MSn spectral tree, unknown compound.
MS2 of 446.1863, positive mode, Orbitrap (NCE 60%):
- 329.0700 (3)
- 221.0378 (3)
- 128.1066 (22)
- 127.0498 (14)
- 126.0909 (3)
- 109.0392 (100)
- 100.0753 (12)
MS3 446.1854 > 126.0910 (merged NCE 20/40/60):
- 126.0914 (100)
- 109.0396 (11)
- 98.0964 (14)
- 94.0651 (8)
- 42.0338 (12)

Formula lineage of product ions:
C21H28N5O4S+ -(C14H16N4O3S)-> C7H12NO+
Question: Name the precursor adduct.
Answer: [M+H]+
Question: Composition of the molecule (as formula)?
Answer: C21H27N5O4S
Question: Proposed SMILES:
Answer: COc1ccc(OC)c2sc(N(CCCN3CCOCC3)C(=O)c3ccn(C)n3)nc12
